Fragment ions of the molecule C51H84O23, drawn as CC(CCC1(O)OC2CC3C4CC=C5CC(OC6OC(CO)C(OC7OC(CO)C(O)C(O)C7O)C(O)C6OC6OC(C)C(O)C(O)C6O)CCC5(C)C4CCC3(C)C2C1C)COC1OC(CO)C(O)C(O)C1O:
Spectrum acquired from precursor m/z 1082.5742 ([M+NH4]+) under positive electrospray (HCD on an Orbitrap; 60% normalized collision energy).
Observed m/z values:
strong (>30%): 71.0489 [C4H7O+] 85.0281 [C4H5O2+] 157.1009
medium (5-30%): 69.0697 [C5H9+] 79.0540 91.0540 97.0284 [C5H5O2+] 131.0856 142.0781 253.1955
